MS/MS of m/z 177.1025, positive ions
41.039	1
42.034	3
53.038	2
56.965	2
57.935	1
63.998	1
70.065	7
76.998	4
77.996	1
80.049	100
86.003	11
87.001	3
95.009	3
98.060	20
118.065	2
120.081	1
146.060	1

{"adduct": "[M+H]+", "formula": "C10H12N2O", "diagnostic_ions": "70.065 = pyrrolinium (proline/pyrrolidine immonium)", "rdbe": "6", "smiles": "CN1C(=O)CCC1c1cccnc1", "name": "cotinine", "main_family": "Solanaceae", "instrument": "Orbitrap ID-X", "collision_energy": "NCE 60%"}
